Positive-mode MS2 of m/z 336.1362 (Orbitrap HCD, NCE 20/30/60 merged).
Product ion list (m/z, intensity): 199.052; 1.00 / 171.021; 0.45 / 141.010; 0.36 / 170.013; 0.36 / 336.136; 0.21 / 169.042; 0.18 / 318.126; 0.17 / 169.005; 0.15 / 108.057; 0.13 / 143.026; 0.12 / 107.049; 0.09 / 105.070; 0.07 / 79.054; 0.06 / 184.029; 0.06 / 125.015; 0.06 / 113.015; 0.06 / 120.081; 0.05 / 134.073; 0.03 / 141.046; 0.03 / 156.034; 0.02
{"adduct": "[M+H]+", "formula": "C18H22ClNO3", "smiles": "CCOc1c(CNCC(O)c2ccccc2)cc(Cl)cc1OC"}
